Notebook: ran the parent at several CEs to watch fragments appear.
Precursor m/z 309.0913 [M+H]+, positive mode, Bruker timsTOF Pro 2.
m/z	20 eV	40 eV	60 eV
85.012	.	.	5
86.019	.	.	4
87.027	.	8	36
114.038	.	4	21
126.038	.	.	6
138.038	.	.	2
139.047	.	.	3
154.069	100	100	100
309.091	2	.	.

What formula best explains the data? C14H16N2O4S. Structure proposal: Cc1nc(C(C)(C)NC(=O)c2cc(C(=O)O)co2)sc1C.
